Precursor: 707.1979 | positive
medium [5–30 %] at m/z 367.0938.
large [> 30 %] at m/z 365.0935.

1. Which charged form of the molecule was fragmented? [2M+Na]+
2. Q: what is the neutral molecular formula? C18H18N2O3S
3. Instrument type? Bruker timsTOF Pro 2
4. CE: 20/40/60 eV combined
5. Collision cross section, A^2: 266.3
